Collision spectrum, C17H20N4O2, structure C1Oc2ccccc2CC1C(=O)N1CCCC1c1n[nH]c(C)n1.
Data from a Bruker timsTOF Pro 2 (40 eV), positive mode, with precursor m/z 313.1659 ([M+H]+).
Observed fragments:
• 153.1139 = 571
• 151.0981 = 33
• 136.0874 = 704
• 133.0652 = 646
• 124.0870 = 43
• 105.0703 = 670
• 103.0545 = 42
• 95.0606 = 42
• 91.0546 = 41
• 84.0560 = 1000
• 79.0546 = 48
• 78.0346 = 35
• 77.0388 = 34
• 70.0654 = 352
